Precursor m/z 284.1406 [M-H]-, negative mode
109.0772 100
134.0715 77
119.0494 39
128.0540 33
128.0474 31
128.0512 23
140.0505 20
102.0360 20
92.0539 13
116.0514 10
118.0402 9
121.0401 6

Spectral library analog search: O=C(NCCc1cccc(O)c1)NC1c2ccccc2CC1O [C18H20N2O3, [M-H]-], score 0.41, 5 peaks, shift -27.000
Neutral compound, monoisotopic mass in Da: 285.1477
Molecular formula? C16H19N3O2
Q: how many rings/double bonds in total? 9
Canonical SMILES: CC(C)c1cc(C(=O)NC2c3ccccc3CC2O)n[nH]1
Name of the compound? N-(2-hydroxy-2,3-dihydro-1H-inden-1-yl)-5-(propan-2-yl)-1H-pyrazole-3-carboxamide
Which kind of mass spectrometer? Bruker timsTOF Pro 2
Which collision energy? 60 eV
CCS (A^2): 175.4
